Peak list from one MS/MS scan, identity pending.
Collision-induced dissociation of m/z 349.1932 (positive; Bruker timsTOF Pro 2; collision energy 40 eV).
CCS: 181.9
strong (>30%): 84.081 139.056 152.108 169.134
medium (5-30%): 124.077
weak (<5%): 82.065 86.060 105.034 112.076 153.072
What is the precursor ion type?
[M+H]+
If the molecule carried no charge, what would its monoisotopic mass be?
348.1849
Formula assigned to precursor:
C19H26FN2O3+
Peak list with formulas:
169.134 C9H17N2O+; 139.056 C8H8FO+; 84.081 C5H10N+
Write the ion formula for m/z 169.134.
C9H17N2O+
Neutral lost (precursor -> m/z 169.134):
C10H9FO2
Which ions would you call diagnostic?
84.081 = tetrahydropyridinium (piperidine type)
Write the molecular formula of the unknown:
C19H25FN2O3
Count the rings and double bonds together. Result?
8
Structural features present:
amide; lactam; methoxy; benzene ring; piperidine; aryl fluoride
Give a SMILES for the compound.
COc1ccc(CCC(=O)N2CCC(N3CCCC3=O)CC2)cc1F
